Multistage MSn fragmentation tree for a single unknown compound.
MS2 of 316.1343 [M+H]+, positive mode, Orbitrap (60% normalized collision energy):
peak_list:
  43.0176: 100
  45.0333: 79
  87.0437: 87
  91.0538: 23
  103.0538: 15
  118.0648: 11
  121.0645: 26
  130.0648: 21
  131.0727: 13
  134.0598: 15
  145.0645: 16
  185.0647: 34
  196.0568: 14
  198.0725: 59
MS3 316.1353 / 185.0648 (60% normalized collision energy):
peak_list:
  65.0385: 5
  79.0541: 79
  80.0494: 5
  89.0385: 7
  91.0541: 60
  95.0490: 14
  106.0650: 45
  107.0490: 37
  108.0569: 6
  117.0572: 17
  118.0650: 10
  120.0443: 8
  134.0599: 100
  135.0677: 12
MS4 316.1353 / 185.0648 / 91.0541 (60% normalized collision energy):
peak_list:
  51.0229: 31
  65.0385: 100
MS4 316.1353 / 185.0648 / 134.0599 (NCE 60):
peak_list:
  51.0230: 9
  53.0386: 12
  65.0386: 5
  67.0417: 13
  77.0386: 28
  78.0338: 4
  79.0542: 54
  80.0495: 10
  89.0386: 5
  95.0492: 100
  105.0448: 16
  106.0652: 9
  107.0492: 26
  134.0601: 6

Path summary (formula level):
C15H20F2NO4+, minus C6H11O3 gives C9H9F2NO+, minus C2H2F2NO gives C7H7+
C15H20F2NO4+, minus C6H11O3 gives C9H9F2NO+, minus CHF2 gives C8H8NO+
Composition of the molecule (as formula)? C15H19F2NO4. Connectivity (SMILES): C1C(c2ccc(OC(F)F)cc2)OCCN1CCCC(=O)O.
